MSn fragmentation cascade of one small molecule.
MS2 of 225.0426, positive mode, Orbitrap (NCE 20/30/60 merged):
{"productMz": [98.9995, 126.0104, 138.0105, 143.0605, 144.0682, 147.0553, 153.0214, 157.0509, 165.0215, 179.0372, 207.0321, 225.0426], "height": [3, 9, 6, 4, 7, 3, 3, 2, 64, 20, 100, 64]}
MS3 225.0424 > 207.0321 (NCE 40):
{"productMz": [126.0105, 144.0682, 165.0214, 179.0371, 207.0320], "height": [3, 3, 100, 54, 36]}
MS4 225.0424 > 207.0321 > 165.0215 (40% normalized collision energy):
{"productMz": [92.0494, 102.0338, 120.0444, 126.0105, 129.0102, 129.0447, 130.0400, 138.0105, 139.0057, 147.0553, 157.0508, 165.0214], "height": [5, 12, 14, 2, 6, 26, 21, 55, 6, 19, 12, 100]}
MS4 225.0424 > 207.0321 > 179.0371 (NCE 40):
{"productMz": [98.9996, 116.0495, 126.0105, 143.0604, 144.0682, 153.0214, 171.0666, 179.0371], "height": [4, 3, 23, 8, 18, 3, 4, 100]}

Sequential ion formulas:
C10H10ClN2O2+ -(H2O)-> C10H8ClN2O+ -(C2H2O)-> C8H6ClN2+
C10H10ClN2O2+ -(H2O)-> C10H8ClN2O+ -(CO)-> C9H8ClN2+
Question: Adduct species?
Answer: [M+H]+
Question: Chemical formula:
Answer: C10H9ClN2O2
Question: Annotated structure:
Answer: O=C(O)CCc1nc2c(Cl)cccc2[nH]1
